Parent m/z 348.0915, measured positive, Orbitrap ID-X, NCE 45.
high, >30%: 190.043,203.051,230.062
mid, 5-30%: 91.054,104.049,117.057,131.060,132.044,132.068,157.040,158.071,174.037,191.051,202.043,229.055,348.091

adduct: [M+H]+
candidate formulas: C18H13N5OS (+0.4 ppm), C8H17ClF2N7O2P (+1.2 ppm), C13H13F4N5S (+4.2 ppm), C20H14ClN3O (+4.9 ppm); 40 CHNOPSFCl formulas within 5 ppm
formula: C18H13N5OS
precursor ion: C18H14N5OS+
diagnostic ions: 91.054 = benzyl/tropylium
smiles: c1ccc(Cc2nnc3sc(Cc4noc5ccccc45)nn23)cc1
